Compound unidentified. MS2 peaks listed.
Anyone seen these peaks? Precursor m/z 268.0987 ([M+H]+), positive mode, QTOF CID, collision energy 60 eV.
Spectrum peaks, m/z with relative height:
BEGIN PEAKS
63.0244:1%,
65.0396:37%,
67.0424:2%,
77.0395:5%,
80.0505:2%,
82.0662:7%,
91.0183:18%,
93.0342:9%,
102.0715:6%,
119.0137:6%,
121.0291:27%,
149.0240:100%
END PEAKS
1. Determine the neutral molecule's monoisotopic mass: 267.0907
2. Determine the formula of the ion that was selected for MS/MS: C13H15FNO4+
3. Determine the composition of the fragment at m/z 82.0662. C5H8N+
4. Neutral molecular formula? C13H14FNO4
5. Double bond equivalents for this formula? 7
6. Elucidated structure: O=C(c1cccc2c1OCO2)N1CC(F)CC1CO
